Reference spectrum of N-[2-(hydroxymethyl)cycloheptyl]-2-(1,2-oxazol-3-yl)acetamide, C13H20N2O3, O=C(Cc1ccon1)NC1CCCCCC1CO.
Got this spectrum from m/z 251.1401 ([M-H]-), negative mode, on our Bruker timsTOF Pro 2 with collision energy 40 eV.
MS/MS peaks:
strong (>30%): 124.028
medium (5-30%): 82.029 96.035 109.016
Ion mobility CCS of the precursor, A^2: 157.9
